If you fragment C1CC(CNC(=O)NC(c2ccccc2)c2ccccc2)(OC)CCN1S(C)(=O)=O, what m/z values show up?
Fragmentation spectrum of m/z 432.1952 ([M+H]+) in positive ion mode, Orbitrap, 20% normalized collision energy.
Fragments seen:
strong (>30%): 167.085 [C13H11+] 400.169 [C21H26N3O3S+]
medium (5-30%): 191.085 [C7H15N2O2S+]
weak (<5%): 223.111 [C8H19N2O3S+] 335.117
